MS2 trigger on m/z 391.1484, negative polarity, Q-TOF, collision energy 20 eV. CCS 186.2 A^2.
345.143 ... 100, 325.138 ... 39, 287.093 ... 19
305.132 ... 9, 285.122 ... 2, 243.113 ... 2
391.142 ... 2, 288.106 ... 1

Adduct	[M+HCOO]-
Candidate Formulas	C12H20F2N8S (+0.7 ppm), C16H21F3N2O3 (-0.7 ppm), C10H22F3N6O2P (+2.3 ppm); 65 CHNOPSFCl formulas within 10 ppm
Formula	C16H21F3N2O3
Fragments	345.143 C16H20F3N2O3-
Smiles	CCCc1occc1C(=O)N1CC(NC(C)=O)CCC1C(F)(F)F
